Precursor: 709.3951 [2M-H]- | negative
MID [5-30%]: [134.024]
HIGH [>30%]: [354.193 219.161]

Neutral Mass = 355.2008
Formula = C19H25N5O2
Rdbe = 10
Smiles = C(C)(C)c1n[nH]c(C2CN(C(=O)Cc3ccc(=O)[nH]c3)CC2C2CC2)n1
Instrument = Bruker timsTOF Pro 2
Collision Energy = 20/40/60 eV combined
Ccs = 267.8
